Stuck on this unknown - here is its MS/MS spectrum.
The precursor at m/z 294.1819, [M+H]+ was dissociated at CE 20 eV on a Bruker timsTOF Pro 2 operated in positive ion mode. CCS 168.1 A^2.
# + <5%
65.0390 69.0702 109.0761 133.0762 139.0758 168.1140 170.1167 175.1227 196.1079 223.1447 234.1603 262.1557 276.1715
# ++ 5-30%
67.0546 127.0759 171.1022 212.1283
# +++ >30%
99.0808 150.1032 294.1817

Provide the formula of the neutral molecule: C15H23N3O3. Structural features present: amide; methoxy; morpholine; pyrazole. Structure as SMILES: COCC1(C(=O)N2CCOC(c3cnn(C)c3)C2)CCC1. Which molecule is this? 4-[1-(methoxymethyl)cyclobutanecarbonyl]-2-(1-methyl-1H-pyrazol-4-yl)morpholine.
